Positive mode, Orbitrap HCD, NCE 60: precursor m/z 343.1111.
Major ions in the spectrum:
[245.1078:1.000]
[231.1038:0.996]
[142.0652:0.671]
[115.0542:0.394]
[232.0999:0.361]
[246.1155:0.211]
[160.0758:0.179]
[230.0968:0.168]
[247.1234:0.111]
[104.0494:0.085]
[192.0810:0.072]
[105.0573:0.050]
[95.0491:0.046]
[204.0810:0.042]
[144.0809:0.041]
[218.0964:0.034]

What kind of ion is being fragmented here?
[M+H]+
Based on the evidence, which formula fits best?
C18H18N2O3S
Translate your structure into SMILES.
COCc1ccccc1NS(=O)(=O)c1cccc2cc(C)cnc12
